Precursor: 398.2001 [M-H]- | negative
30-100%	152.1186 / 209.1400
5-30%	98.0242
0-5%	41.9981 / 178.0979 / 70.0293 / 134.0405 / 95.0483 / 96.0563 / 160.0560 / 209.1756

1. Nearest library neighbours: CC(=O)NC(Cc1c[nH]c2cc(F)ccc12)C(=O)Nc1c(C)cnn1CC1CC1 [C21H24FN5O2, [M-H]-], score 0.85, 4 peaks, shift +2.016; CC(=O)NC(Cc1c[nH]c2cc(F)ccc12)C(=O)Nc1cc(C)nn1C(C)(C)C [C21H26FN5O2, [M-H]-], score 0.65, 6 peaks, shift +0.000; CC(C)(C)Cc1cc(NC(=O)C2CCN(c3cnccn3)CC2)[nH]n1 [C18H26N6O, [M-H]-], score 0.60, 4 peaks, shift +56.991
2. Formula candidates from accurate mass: C21H26FN5O2 (+0.8 ppm), C16H29F4N5S (-1.5 ppm), C18H27F2N5O3 (-2.1 ppm), C20H31ClFN3O2 (-3.8 ppm), C17H34FNO6S (-4.3 ppm); 31 CHNOPSFCl formulas within 5 ppm
3. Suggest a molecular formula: C21H26FN5O2
4. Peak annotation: 209.1400 C10H17N4O-; 152.1186 C8H14N3-; 98.0242 C4H4NO2-
5. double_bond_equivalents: 11
6. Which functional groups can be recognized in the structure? amide; benzene ring; indole; pyrazole; aryl fluoride
7. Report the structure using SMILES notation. CC(=O)NC(Cc1c[nH]c2cc(F)ccc12)C(=O)Nc1cc(CC(C)(C)C)[nH]n1
8. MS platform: Orbitrap ID-X
9. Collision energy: NCE 60
